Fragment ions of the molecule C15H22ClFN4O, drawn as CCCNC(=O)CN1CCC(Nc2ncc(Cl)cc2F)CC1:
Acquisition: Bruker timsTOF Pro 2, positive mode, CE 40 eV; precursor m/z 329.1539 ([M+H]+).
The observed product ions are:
# m/z, rel. int., annotation
72.0815, 0.15, C4H10N+
84.0814, 0.08, C5H10N+
96.0810, 0.79, C6H10N+
124.0760, 0.09, C7H10NO+
129.1025, 0.11, C6H13N2O+
147.0123, 0.04, C5H5ClFN2+
183.1497, 0.04, C10H19N2O+
199.0438, 1.00, C9H9ClFN2+
